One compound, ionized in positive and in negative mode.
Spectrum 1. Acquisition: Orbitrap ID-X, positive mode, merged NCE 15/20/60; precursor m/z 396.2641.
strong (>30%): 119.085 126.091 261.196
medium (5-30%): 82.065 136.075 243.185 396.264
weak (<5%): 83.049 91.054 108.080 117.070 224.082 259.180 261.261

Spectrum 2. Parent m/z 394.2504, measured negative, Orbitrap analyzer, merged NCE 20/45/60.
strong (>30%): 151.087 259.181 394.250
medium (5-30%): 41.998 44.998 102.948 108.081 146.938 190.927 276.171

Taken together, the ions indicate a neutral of 395.2568 from 396.2641 as [M+H]+, 395.2577 from 394.2504 as [M-H]-.
Formula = C24H33N3O2
Fragments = from the [M+H]+ precursor, 261.196 C16H25N2O+, 136.075 C8H10NO+, 126.091 C7H12NO+, 119.085 C9H11+, 82.065 C5H8N+
Smiles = c1(C)c(C)[nH]c(C(=O)N2CCC(CC(=O)NCc3ccc(CC)cc3)CC2)c1C
Name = N-[(4-ethylphenyl)methyl]-2-[1-(3,4,5-trimethyl-1H-pyrrole-2-carbonyl)piperidin-4-yl]acetamide
